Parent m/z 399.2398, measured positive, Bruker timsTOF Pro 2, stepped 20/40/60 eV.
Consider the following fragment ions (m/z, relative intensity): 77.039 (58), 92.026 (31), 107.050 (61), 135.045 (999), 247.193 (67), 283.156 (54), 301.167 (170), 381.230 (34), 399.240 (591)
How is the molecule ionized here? [M+H]+. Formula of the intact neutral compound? C22H30N4O3. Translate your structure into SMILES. c1cc(C(=O)Nc2c[nH]nc2C2CCCN(C(=O)CCC(C)C)C2)ccc1OC. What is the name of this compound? 4-methoxy-N-{3-[1-(4-methylpentanoyl)piperidin-3-yl]-1H-pyrazol-4-yl}benzamide.
